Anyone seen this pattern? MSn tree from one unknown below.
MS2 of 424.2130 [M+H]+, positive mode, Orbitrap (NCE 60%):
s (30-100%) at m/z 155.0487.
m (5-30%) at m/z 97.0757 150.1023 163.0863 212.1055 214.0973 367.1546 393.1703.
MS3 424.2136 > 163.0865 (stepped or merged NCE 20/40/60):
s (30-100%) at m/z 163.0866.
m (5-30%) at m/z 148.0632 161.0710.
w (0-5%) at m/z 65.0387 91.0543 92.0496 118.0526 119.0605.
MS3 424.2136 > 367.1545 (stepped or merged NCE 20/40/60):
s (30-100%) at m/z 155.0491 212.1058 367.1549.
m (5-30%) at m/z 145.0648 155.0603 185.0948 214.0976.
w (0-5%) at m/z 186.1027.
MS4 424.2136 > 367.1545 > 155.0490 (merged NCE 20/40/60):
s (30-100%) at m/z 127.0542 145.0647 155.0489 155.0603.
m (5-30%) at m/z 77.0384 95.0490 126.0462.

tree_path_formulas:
C26H26N5O+ -(C3H7N)-> C23H19N4O+ -(C12H12N4)-> C11H7O+
Molecular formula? C26H25N5O. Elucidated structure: CN1CCN(c2ccc(-c3ccc(NC(=O)c4cccc5ccccc45)cc3)nn2)CC1.
